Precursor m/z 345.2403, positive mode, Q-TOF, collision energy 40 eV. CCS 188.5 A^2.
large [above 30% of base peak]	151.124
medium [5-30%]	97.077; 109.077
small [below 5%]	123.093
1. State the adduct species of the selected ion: [M+H]+
2. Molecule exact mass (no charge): 344.2325
3. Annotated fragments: 151.124 C9H15N2+, 123.093 C7H11N2+, 97.077 C5H9N2+
4. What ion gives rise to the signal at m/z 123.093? C7H11N2+
5. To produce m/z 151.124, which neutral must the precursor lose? C9H14N4O
6. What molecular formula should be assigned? C18H28N6O
7. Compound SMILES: COc1cncc(N2CCN(Cc3cn(C)nc3C(C)(C)C)CC2)n1
